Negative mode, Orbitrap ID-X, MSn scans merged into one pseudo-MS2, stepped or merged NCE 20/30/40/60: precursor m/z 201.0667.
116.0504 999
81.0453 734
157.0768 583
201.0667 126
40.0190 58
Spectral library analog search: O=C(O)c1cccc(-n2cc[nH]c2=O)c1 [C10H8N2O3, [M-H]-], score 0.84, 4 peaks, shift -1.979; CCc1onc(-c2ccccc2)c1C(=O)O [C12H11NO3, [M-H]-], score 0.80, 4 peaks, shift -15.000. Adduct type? [M-H]-. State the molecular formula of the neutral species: C11H10N2O2. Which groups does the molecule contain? carboxylic acid; benzene ring; pyrazole. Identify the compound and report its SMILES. Cc1ccn(-c2cccc(C(=O)O)c2)n1. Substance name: 3-(3-methyl-1H-pyrazol-1-yl)benzoic acid.
